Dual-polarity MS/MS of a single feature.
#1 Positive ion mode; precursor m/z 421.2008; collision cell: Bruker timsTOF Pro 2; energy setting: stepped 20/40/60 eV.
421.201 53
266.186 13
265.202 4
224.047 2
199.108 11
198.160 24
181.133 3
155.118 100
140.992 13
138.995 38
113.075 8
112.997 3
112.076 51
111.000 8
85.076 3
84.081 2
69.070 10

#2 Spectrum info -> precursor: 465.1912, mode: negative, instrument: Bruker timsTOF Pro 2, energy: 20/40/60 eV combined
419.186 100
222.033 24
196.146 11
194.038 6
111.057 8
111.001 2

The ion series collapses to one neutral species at 420.1935 from 421.2008 as [M+H]+; 420.1930 from 465.1912 as [M+HCOO]-.
{"formula": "C21H29ClN4O3", "fragments": "from the [M+HCOO]- precursor, 419.186 C21H28ClN4O3-, 222.033 C11H9ClNO2-, 196.146 C10H18N3O-, 194.038 C10H9ClNO-, 111.057 C5H7N2O-", "smiles": "C1CN(C(=O)N2CCCCC2)CCN1C(=O)CCCNC(=O)c1ccc(Cl)cc1"}
